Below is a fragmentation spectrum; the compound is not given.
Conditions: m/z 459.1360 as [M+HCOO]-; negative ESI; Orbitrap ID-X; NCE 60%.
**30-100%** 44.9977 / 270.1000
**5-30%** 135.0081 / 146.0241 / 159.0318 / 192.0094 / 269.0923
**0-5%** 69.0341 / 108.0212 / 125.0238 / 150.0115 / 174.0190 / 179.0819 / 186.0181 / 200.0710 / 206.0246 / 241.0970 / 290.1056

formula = C17H20F6N2O3
name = flecainide
smiles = FC(F)(F)COc1ccc(OCC(F)(F)F)cc1C(=O)NCC1CCCCN1
